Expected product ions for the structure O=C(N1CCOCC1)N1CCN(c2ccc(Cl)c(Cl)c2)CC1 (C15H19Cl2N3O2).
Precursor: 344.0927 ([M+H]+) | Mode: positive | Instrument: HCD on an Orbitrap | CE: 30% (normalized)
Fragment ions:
> 30 % | 114.0545 [C5H8NO2+], 257.0241 [C11H11Cl2N2O+]
5–30 % | 70.0284 [C3H4NO+], 344.0927 [C15H20Cl2N3O2+]
